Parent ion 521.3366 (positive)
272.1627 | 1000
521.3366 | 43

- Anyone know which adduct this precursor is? [2M+Na]+
- Which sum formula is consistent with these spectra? C15H23NO2
- What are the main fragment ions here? 272.1627 C15H23NNaO2+
- Instrument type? Bruker timsTOF Pro 2
- Which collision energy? 20 eV
- Collision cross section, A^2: 237.3
